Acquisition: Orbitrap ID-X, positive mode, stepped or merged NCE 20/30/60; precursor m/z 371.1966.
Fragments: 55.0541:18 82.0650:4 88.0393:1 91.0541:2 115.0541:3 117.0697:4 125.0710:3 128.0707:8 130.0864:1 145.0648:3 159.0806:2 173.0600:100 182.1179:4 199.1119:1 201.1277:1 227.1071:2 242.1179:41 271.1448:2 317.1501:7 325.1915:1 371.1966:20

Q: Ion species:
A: [M+H]+
Q: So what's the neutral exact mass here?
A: 370.1893
Q: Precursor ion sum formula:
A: C21H27N2O4+
Q: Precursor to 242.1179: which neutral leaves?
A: C6H11NO2
Q: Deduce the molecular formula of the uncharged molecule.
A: C21H26N2O4
Q: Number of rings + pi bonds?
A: 10
Q: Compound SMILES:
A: Cc1cc2occ(C(=O)NC3CC(N(CC(=O)O)CC4CC4)C3)c2cc1C
